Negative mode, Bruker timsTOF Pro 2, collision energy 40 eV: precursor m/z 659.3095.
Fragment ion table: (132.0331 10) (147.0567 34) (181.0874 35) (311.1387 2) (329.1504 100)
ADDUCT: [2M-H]-
FORMULA: C18H22N2O4
FRAGMENTS: 329.1504 C18H21N2O4-, 181.0874 C10H13O3-, 147.0567 C8H7N2O-, 132.0331 C7H4N2O-
NAME: 1-{[(5-cyano-2-methoxyphenyl)carbamoyl]methyl}cycloheptane-1-carboxylic acid
SMILES: COc1ccc(C#N)cc1NC(=O)CC1(C(=O)O)CCCCCC1
